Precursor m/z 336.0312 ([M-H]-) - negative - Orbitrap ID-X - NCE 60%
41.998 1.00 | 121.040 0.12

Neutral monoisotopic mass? 337.0385. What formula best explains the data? C15H13Cl2N3O2. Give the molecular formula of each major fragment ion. 41.998 CNO-. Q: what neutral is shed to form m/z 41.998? C14H12Cl2N2O. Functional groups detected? amide; benzene ring; pyridine; aryl chloride. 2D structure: O=C(NCCNC(=O)c1ccc(Cl)c(Cl)c1)c1ccncc1.
